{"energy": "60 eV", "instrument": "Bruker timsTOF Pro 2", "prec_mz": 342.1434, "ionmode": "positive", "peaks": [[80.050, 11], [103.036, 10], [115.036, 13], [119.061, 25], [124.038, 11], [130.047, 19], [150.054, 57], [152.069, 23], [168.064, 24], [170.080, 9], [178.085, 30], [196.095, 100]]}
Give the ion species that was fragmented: [M+H]+. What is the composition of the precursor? C16H19F3N3O2+. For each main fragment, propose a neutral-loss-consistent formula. 196.095 C8H13F3NO+, 178.085 C8H11F3N+, 168.064 C6H9F3NO+, 124.038 C4H5F3N+, 115.036 C3H6F3O+. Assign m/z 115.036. C3H6F3O+. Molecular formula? C16H18F3N3O2. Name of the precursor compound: 2-(1H-1,3-benzodiazol-1-yl)-1-[3-hydroxy-3-(trifluoromethyl)piperidin-1-yl]propan-1-one. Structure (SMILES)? CC(C(=O)N1CCCC(O)(C(F)(F)F)C1)n1cnc2ccccc21.
